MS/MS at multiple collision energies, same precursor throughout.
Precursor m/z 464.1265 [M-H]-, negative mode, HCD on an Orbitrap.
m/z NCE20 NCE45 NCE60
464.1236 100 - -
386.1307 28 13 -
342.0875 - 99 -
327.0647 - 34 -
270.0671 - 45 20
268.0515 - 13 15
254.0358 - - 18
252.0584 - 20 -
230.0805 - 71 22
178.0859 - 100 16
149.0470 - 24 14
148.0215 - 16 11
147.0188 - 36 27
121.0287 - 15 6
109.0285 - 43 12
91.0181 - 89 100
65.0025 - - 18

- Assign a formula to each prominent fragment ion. 386.1307 C25H21ClNO-, 252.0584 C16H11ClN-
- What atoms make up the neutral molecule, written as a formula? C26H24ClNO5
- SMILES: CCOC(=O)C1=C(C)NC2=C(C(=O)CC(c3ccc(Cl)cc3)C2)C1c1ccc2c(c1)OCO2
